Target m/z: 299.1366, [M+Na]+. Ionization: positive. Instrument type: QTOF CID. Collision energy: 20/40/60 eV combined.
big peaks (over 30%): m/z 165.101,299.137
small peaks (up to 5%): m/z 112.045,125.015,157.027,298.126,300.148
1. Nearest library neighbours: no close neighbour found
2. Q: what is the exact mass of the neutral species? 276.1474
3. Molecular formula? C15H20N2O3
4. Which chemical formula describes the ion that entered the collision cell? C15H20N2NaO3+
5. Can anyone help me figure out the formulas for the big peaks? 165.101 C7H14N2NaO+
6. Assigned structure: Cc1ccc(O)c(C(=O)N(C)C2CCCCNC2=O)c1
7. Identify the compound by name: 2-hydroxy-N,5-dimethyl-N-(2-oxoazepan-3-yl)benzamide
